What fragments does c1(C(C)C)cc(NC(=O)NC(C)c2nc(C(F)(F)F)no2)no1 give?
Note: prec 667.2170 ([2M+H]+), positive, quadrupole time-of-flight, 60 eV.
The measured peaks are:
strong (>30%): 221.0867 127.0850 73.0482
Collision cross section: 234.3
